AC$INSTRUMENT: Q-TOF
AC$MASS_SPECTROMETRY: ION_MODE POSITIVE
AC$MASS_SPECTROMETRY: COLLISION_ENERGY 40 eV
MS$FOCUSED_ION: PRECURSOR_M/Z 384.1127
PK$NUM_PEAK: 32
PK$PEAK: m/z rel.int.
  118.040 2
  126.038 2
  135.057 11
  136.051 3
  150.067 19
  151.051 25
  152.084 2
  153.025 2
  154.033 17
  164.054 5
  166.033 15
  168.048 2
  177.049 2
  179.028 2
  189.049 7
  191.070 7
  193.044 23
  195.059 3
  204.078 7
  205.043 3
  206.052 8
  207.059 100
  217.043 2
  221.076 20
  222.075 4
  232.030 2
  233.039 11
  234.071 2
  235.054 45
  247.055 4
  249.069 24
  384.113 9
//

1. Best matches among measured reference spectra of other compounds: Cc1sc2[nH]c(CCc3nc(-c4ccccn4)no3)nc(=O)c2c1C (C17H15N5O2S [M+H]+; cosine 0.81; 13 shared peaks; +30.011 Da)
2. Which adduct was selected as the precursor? [M+H]+
3. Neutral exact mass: 383.1052
4. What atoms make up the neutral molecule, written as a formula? C18H17N5O3S
5. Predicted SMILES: COc1cc(-c2noc(CCc3nc(=O)c4c(C)c(C)sc4[nH]3)n2)ccn1
